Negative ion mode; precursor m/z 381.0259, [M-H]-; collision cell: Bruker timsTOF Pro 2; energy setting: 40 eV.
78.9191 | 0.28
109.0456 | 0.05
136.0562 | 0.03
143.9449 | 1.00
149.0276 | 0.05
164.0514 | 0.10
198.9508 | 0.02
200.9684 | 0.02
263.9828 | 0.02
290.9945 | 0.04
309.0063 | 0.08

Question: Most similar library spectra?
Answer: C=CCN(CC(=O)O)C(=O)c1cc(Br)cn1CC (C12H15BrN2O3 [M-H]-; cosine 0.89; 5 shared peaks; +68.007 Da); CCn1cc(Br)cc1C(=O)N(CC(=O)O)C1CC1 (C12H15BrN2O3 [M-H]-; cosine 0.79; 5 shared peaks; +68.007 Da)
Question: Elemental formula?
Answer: C16H16BrFN2O3
Question: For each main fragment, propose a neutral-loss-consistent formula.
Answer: 164.0514 C9H7FNO-; 143.9449 C4H3BrN-; 78.9191 Br-
Question: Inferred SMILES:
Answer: CCn1cc(Br)cc1C(=O)N(CC(=O)O)Cc1ccc(F)cc1
Question: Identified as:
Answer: 2-[1-(4-bromo-1-ethyl-1H-pyrrol-2-yl)-N-[(4-fluorophenyl)methyl]formamido]acetic acid
